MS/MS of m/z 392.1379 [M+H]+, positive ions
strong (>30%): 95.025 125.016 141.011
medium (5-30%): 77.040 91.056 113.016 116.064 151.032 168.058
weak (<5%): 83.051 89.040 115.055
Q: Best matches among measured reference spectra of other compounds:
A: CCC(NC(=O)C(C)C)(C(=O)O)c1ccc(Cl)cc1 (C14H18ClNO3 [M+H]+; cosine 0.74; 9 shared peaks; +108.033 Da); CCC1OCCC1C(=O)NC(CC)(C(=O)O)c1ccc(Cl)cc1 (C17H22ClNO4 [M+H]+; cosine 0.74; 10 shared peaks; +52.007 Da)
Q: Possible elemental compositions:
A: C16H23ClFN3O5 (-1.0 ppm), C19H22ClN3O4 (+1.9 ppm), C14H27F2NO5S2 (+1.9 ppm), C12H24F3N5O2S2 (-4.4 ppm), C18H19F2N5OS (+7.1 ppm); 126 CHNOPSFCl formulas within 10 ppm
Q: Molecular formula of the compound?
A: C19H22ClN3O4
Q: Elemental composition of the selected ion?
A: C19H23ClN3O4+
Q: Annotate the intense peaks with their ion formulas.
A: 141.011 C7H6ClO+, 125.016 C7H6Cl+, 95.025 C4H3N2O+
Q: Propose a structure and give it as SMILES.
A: n1c(C(=O)NC(CC)(C(=O)O)c2ccc(Cl)cc2)ccn1C1CCOCC1
Q: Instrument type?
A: Bruker timsTOF Pro 2
Q: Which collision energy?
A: 60 eV
Q: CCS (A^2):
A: 194.2
